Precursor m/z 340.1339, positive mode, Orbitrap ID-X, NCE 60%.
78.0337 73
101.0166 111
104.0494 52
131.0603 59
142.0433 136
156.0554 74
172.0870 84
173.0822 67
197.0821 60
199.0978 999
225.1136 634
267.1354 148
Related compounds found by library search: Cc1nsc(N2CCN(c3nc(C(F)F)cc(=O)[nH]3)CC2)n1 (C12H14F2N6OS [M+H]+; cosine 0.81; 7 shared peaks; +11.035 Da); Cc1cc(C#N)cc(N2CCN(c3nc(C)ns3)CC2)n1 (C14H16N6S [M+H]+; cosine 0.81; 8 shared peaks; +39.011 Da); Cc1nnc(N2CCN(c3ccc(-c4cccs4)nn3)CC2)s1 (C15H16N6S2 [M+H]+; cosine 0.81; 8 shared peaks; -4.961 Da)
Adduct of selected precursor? [M+H]+
What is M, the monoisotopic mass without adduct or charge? 339.1266
Possible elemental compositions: C16H17N7S (0.0 ppm), C14H26ClNO4S (-1.4 ppm), C12H20ClF2N5O2 (-2.2 ppm), C15H27ClFNS2 (+2.6 ppm), C13H23F2N3OS2 (+4.6 ppm); 29 CHNOPSFCl formulas within 5 ppm
MolecularFormula: C16H17N7S
Which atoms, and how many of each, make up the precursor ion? C16H18N7S+
Structure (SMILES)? Cc1nsc(N2CCN(c3ccc(-c4cccnc4)nn3)CC2)n1
